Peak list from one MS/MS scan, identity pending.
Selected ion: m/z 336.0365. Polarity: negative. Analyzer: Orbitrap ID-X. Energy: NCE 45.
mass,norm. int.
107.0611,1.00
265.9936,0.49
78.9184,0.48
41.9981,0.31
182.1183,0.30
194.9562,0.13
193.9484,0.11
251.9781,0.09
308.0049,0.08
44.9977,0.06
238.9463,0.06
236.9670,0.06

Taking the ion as [M-H]-, the neutral mass is 336.0365 + 1.0073 = 337.0438 Da.
Elemental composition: C14H16BrN3O2, +3.5 ppm, RDBE 8.
What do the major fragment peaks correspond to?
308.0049 C12H11BrN3O2-, loss of ethylene (C2H4)
265.9936 C10H9BrN3O-, loss of C4H6O
251.9781 C9H7BrN3O-, loss of C5H8O
194.9562 C7H4BrN2-, loss of C7H11NO2
193.9484 C7H3BrN2-, loss of C7H12NO2
78.9184 Br-, loss of C14H15N3O2; bromide
41.9981 CNO-, loss of C13H15BrN2O; cyanate
Structure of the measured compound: 6-bromo-N-[(1-hydroxycyclobutyl)methyl]-N-methyl-1H-1,3-benzodiazole-4-carboxamide, C14H16BrN3O2, CN(CC1(O)CCC1)C(=O)c1cc(Br)cc2[nH]cnc12.
